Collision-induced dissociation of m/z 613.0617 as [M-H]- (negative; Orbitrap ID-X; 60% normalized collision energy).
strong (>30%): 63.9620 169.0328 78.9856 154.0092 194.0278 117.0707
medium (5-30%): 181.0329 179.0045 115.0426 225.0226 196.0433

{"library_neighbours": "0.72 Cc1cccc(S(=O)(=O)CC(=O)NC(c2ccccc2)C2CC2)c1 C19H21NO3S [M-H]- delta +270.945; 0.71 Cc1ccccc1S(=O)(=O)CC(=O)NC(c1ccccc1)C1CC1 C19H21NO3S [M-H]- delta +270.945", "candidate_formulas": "C25H18F3N8O2PS2 (+1.0 ppm), C29H24Cl2N2O7S (+1.4 ppm), C25H19F4N2O10P (-3.9 ppm); 595 CHNOPSFCl formulas within 5 ppm", "formula": "C29H24Cl2N2O7S", "smiles": "CS(=O)(=O)c1cccc(CC(NC(=O)c2c(Cl)cc3c(c2Cl)CCN(C(=O)c2ccc4ccoc4c2)C3)C(=O)O)c1", "name": "Lifitegrast"}
